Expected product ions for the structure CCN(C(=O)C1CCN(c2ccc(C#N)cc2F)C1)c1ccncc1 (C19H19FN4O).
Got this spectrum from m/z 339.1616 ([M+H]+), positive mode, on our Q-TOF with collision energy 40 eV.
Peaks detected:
| m/z | rel. int. |
|---|---|
| 68.051 | 3 |
| 80.051 | 2 |
| 95.061 | 3 |
| 96.082 | 8 |
| 123.093 | 38 |
| 147.036 | 18 |
| 149.052 | 35 |
| 187.068 | 14 |
| 189.083 | 55 |
| 199.068 | 40 |
| 216.094 | 100 |
| 244.125 | 5 |
Collision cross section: 181.2
